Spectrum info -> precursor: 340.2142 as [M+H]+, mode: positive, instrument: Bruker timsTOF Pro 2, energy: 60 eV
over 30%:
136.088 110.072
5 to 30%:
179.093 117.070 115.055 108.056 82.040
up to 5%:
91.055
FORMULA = C19H25N5O
GROUPS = urea, benzene ring
SMILES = Cc1ccccc1C1(CNC(=O)NC(C)c2nnc3n2CCC3)CC1
NAME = 3-{[1-(2-methylphenyl)cyclopropyl]methyl}-1-(1-{5H,6H,7H-pyrrolo[2,1-c][1,2,4]triazol-3-yl}ethyl)urea
